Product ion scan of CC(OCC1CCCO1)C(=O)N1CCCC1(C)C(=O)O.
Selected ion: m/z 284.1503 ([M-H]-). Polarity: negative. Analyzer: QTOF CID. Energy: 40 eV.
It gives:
Strong (> 30 %):
128.0716
Medium (5–30 %):
81.0340 82.0666 83.0507 101.0611 110.0626 126.0921 140.1080 167.0597 171.1022
Weak (≤ 5 %):
212.1318
CCS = 166.9
